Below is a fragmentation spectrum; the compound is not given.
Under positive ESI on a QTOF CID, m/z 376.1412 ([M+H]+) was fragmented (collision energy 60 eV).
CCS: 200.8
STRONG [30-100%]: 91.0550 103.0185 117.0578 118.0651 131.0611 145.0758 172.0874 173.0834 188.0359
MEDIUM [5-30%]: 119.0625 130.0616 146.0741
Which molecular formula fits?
C20H17N5O3
State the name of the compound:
2-methyl-1,3-dioxo-N-{1-[4-(1H-1,2,4-triazol-1-yl)phenyl]ethyl}-2,3-dihydro-1H-isoindole-5-carboxamide
Structure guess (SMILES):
CC(NC(=O)c1ccc2c(c1)C(=O)N(C)C2=O)c1ccc(-n2cncn2)cc1
